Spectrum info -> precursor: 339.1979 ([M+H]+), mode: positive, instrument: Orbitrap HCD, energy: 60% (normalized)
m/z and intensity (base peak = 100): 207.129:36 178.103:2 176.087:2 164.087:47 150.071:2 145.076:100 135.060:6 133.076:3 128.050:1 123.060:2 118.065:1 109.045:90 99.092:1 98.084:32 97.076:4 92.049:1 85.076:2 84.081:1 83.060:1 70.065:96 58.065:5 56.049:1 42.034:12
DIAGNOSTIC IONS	109.045 = fluorobenzyl
FORMULA	C20H23FN4
RDBE	11
SMILES	n1c(CN2CCN(Cc3cccc(F)c3)CC2)n(C)c2ccccc12
